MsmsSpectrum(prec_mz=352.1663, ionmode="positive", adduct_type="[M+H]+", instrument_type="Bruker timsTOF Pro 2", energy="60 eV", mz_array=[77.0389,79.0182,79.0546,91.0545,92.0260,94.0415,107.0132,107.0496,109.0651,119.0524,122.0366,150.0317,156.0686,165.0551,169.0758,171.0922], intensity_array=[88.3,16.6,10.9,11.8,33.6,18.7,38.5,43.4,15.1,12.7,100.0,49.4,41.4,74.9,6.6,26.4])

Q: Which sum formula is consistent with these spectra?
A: C20H21N3O3
Q: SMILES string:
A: COc1ccc(OC)c(C(=O)N2CCCC2c2nc3ccccc3[nH]2)c1
